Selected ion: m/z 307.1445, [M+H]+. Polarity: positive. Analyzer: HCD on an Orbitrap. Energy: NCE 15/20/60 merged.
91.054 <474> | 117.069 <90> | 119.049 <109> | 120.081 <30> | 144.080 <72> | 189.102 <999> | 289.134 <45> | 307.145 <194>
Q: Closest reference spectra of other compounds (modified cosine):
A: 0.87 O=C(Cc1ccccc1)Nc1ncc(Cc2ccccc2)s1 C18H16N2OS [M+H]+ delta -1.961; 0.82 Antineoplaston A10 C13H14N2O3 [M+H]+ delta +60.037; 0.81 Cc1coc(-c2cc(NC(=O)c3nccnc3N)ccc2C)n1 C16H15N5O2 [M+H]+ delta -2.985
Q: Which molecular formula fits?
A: C19H18N2O2
Q: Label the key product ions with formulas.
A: 289.134 C19H17N2O+; 189.102 C11H13N2O+; 144.080 C10H10N+; 119.049 C8H7O+; 91.054 C7H7+
Q: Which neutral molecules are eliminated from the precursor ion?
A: H2O (water) to 289.134
Q: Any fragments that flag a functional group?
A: 91.054 = benzyl/tropylium
Q: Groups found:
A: amide, benzene ring
Q: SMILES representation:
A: c1cc(-c2cc(CNC(=O)Cc3ccccc3)no2)ccc1C
